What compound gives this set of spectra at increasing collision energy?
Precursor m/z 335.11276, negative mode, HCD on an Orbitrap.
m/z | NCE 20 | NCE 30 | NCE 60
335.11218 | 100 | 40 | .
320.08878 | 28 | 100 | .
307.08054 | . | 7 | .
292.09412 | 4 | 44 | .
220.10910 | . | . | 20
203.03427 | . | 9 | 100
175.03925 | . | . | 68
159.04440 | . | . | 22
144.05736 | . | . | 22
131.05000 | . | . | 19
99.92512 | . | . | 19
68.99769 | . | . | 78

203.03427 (C11H7O4-) becomes the base peak at high energy, while 335.11218 (C17H19O7-) holds that role at low energy.
1. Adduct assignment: [M-H]-
2. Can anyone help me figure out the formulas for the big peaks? 320.08878 C16H16O7-, 292.09412 C15H16O6-, 220.10910 C13H16O3-, 203.03427 C11H7O4-, 175.03925 C10H7O3-, 159.04440 C10H7O2-
3. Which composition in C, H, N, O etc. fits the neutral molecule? C17H20O7
4. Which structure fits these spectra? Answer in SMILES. COCCOCCc1c(C)c2cc(OC)c(O)c(C=O)c2oc1=O
